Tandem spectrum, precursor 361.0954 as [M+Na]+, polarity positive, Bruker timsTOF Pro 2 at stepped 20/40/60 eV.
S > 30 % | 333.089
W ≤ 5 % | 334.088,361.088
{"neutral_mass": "338.1049", "candidate_formulas": "C12H23N2O5PS (-1.0 ppm), C14H18N4O4S (+3.9 ppm), C9H16ClF5N6 (+4.9 ppm); 82 CHNOPSFCl formulas within 10 ppm", "formula": "C14H18N4O4S", "fragments": "333.089 C14H18N2NaO4S+", "neutral_losses": "N2 (nitrogen) to 333.089", "rdbe": "8", "smiles": "C#CCCC1(CCNC(=O)c2c(C)oc(C)c2S(N)(=O)=O)N=N1"}
